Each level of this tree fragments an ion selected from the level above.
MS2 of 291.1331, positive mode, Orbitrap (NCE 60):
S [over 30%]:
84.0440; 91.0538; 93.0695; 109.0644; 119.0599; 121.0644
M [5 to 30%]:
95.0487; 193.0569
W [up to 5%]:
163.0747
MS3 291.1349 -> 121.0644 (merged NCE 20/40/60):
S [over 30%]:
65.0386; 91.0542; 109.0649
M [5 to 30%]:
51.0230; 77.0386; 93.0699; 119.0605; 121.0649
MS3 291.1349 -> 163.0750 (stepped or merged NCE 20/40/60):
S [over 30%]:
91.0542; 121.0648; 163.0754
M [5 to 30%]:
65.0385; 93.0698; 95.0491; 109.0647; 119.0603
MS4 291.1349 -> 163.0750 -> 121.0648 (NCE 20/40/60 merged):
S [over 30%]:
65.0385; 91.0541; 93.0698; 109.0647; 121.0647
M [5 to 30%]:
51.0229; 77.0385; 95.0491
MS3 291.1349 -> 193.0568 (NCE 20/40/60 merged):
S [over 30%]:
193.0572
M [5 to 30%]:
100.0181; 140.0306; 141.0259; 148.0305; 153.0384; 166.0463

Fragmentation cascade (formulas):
C15H19N2O4+ -(C7H10N2O3)-> C8H9O+
C15H19N2O4+ -(C5H8N2O2)-> C10H11O2+ -(C2H2O)-> C8H9O+
{"adduct": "[M+H]+", "formula": "C15H18N2O4", "smiles": "C1CC(=O)NC(=O)C1NC(=O)CCOc1ccc(C)cc1"}
